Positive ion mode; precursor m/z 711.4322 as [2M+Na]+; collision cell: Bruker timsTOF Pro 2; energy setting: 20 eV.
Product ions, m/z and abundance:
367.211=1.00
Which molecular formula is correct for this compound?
C19H28N4O2
Precursor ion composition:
C38H56N8NaO4+
Major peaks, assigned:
367.211 C19H28N4NaO2+
